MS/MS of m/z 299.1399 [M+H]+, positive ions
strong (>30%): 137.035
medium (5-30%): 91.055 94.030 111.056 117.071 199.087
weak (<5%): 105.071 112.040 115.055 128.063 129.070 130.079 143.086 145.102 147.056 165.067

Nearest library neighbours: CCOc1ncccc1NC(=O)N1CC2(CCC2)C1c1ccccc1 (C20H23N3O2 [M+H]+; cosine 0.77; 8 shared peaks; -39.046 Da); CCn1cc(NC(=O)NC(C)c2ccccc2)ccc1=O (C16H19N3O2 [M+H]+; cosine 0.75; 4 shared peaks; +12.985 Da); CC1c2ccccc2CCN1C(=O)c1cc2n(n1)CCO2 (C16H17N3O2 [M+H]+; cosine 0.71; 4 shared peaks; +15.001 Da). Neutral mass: 298.1317. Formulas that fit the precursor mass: C14H19FN2O4 (-0.9 ppm), C15H23O4P (-2.6 ppm), C17H18N2O3 (+3.0 ppm), C16H23ClO3 (-3.2 ppm), C14H22N2O3S (-8.4 ppm); 32 CHNOPSFCl formulas within 10 ppm. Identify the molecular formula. C17H18N2O3. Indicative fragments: 91.055 = benzyl/tropylium. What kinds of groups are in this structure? amide; benzene ring; pyridine. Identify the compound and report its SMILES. O=C(Nc1ncccc1O)C1CCCOC1c1ccccc1. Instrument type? Bruker timsTOF Pro 2. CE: 40 eV. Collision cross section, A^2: 166.1.
